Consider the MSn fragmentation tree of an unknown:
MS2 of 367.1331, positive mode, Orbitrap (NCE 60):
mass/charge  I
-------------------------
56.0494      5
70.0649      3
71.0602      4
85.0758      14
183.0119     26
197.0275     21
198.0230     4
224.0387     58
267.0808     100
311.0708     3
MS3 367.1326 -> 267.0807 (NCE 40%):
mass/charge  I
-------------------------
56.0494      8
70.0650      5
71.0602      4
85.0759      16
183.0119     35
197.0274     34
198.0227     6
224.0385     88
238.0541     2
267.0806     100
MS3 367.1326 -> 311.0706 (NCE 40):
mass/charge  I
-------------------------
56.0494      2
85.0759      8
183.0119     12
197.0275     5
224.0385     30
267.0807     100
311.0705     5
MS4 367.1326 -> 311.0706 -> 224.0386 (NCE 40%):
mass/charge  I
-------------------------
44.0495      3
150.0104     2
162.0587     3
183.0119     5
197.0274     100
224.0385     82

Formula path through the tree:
C17H21ClFN4O2+ -(C5H8O2)-> C12H13ClFN4+
C17H21ClFN4O2+ -(C4H8)-> C13H13ClFN4O2+ -(C3H5NO2)-> C10H8ClFN3+
Adduct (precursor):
[M+H]+
State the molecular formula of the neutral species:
C17H20ClFN4O2
Molecule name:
tert-Butyl 4-(6-chloro-8-fluoroquinazolin-4-yl)piperazine-1-carboxylate
In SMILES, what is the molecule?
CC(C)(C)OC(=O)N1CCN(c2ncnc3c(F)cc(Cl)cc23)CC1
